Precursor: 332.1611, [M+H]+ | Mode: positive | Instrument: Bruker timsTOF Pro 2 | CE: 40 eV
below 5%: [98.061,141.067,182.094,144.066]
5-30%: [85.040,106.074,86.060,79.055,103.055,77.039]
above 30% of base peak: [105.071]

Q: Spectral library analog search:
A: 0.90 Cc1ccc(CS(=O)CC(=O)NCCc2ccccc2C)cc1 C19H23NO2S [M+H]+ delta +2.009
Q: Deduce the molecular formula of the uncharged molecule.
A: C17H21N3O4
Q: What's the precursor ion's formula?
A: C17H22N3O4+
Q: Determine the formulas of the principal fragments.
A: 105.071 C8H9+; 103.055 C8H7+; 86.060 C4H8NO+; 85.040 C3H5N2O+; 79.055 C6H7+
Q: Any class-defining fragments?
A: 77.039 = phenyl
Q: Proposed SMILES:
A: Cc1nnc(C2COCCN2C(=O)COCCc2ccccc2)o1
